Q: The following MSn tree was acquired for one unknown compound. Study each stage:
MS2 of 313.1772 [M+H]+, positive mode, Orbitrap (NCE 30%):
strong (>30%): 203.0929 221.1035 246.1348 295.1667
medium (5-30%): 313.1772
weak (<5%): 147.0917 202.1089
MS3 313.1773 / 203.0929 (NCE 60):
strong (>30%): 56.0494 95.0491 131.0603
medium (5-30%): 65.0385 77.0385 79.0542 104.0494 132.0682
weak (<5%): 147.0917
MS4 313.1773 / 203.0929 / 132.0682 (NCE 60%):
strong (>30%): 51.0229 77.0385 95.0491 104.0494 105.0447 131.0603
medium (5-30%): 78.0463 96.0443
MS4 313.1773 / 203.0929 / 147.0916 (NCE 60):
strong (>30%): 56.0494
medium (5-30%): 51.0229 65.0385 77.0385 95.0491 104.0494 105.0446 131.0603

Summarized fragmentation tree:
C16H21N6O+, minus C6H10N2 gives C10H11N4O+, minus CN2O gives C9H11N2+
1. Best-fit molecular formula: C16H20N6O
2. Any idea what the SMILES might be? Cc1nn(C)c(C)c1-c1cc(C(=O)NCCn2cccc2)[nH]n1
